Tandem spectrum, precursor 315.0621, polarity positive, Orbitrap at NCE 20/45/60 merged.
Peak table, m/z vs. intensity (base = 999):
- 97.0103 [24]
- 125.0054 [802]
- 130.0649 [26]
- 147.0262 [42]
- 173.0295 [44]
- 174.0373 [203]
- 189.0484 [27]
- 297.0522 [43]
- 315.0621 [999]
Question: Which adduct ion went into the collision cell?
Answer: [M+H]+
Question: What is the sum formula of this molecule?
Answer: C16H14N2OS2
Question: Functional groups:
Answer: amide; pyridine; thiophene
Question: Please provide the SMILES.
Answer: Cc1ccc(C(=O)NCc2cncc(-c3cccs3)c2)s1
